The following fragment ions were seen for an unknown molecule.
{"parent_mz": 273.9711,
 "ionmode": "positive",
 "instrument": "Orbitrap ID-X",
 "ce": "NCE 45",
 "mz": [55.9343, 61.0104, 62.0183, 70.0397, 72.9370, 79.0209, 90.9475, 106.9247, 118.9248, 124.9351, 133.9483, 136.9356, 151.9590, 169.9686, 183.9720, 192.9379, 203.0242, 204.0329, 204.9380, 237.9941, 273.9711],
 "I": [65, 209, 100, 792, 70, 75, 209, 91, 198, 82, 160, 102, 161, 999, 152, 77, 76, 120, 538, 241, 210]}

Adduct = [M+H]+
Precursor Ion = C10H7Cl3N3+
Formula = C10H6Cl3N3
Name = Loreclezole
Smiles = ClC(=Cn1cncn1)c1ccc(Cl)cc1Cl
